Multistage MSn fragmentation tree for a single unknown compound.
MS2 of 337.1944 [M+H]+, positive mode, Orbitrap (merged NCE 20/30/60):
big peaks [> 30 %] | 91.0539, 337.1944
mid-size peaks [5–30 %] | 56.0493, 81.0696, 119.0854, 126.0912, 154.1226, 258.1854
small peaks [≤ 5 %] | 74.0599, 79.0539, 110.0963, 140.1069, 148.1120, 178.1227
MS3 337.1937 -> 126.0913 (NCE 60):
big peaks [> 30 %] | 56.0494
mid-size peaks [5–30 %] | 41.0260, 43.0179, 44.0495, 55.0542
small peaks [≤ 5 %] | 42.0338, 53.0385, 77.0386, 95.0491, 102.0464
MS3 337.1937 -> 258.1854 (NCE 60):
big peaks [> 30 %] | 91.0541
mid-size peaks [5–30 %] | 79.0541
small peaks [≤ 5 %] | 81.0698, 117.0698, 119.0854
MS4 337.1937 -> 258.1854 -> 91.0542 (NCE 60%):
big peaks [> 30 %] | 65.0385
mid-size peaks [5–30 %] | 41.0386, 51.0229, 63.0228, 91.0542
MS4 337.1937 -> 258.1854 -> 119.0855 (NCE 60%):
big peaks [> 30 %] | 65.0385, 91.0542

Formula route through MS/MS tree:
C18H29N2O2S+ -(C11H17NOS)-> C7H12NO+
C18H29N2O2S+ -(CH5NOS)-> C17H24NO+ -(C10H17NO)-> C7H7+
C18H29N2O2S+ -(CH5NOS)-> C17H24NO+ -(C8H13NO)-> C9H11+
Which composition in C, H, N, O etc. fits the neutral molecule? C18H28N2O2S
Deduced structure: CN=S1(=O)CCC2(CC1)CN(CC(C)c1ccccc1)CCO2
